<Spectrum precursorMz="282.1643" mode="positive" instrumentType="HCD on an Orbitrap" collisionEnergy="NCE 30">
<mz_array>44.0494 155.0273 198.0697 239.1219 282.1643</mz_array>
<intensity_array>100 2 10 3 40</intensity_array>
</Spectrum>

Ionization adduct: [M+H]+
Predicted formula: C14H23N3OS
double_bond_equivalents: 5
Q: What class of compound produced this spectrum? Organic oxygen compounds > Organooxygen compounds > Ethers
Substance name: Xanomeline
Predicted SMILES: CCCCCCOc1nsnc1C1=CCCN(C)C1
